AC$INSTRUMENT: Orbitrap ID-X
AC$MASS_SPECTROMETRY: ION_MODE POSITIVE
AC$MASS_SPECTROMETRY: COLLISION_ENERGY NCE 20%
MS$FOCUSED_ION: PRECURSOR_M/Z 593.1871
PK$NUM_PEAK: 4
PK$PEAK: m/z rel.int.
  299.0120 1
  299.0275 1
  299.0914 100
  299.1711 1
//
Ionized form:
[M+H]+
Which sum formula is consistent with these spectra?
C28H32O14
Major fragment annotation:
299.0914 C17H15O5+
From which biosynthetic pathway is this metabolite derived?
Shikimates and Phenylpropanoids / Isoflavonoids / Isoflavones
Structure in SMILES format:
COc1ccc(-c2coc3cc(OC4OC(COC5OCC(O)(CO)C5O)C(O)C(O)C4O)c(OC)cc3c2=O)cc1
Source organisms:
Glycosmis pentaphylla
